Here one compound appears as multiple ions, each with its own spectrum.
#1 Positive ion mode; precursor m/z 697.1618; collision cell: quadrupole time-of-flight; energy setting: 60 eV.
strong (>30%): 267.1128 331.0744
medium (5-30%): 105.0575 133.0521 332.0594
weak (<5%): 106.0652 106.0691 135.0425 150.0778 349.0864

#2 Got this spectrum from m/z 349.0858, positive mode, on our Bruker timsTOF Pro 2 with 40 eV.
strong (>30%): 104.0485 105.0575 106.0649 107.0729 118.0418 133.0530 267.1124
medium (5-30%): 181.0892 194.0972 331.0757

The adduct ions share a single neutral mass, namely 348.0773 from 697.1618 as [2M+H]+, 348.0785 from 349.0858 as [M+H]+.
- Composition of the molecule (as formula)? C16H16N2O5S
- Annotate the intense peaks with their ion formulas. from the [M+H]+ precursor, 133.0530 C8H7NO+, 118.0418 C8H6O+, 107.0729 C7H9N+, 106.0649 C7H8N+, 105.0575 C7H7N+
- Translate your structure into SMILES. Cc1cc(C(N)=O)ccc1NS(=O)(=O)c1ccc(C(=O)O)c(C)c1
